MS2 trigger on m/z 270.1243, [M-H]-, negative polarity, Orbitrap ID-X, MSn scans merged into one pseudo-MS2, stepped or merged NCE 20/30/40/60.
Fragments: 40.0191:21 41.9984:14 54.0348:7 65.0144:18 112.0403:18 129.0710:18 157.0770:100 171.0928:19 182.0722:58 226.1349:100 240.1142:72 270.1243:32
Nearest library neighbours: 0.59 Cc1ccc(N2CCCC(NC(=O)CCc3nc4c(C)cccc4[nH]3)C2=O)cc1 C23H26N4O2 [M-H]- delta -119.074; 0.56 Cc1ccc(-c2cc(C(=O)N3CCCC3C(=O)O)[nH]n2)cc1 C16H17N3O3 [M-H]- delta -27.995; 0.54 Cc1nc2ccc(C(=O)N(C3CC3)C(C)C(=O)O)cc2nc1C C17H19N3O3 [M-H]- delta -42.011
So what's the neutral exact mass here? 271.1321
Empirical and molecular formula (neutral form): C15H17N3O2
Peak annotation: 240.1142 C14H14N3O-; 226.1349 C14H16N3-; 182.0722 C11H8N3-; 157.0770 C10H9N2-; 40.0191 C2H2N-
Are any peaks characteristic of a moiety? 41.9984 = cyanate
Rings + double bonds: 9
Proposed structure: c1(C(=O)NC2(CO)CC2)cc(-c2ccc(C)cc2)n[nH]1
